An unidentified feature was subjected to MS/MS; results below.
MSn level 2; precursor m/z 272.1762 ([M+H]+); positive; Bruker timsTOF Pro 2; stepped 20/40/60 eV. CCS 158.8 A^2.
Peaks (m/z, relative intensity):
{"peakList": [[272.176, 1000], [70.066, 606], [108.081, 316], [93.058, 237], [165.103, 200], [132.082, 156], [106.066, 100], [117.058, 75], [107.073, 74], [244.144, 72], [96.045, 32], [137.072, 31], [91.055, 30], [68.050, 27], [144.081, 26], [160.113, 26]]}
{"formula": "C16H21N3O", "smiles": "CN(c1ccccc1)C1CCN(C(=O)CCCC#N)C1"}
